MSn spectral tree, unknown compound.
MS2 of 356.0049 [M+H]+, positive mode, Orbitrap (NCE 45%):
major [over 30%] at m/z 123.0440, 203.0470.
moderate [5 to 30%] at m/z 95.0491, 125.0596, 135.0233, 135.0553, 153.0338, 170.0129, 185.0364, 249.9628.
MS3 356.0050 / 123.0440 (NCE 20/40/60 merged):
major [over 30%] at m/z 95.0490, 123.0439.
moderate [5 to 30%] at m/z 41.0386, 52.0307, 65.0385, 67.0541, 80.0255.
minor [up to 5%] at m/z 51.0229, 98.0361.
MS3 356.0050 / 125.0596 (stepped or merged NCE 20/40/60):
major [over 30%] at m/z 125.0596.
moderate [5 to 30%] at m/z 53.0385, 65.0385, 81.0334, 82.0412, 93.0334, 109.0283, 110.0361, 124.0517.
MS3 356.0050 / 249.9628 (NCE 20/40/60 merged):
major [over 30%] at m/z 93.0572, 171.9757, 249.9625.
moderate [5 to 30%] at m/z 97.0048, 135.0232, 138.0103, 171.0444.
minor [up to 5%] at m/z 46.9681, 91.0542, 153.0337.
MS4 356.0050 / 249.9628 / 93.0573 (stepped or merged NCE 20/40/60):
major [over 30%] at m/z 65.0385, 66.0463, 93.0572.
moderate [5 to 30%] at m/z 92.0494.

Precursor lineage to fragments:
C14H16BrNO3P+, minus C7H9BrNOP gives C7H7O2+
C14H16BrNO3P+, minus C7H7BrNOP gives C7H9O2+
C14H16BrNO3P+, minus C7H6O gives C7H10BrNO2P+, minus CH3BrO2P gives C6H7N+
FORMULA: C14H15BrNO3P
SMILES: COc1ccc(OP(C)(=O)Nc2cccc(Br)c2)cc1
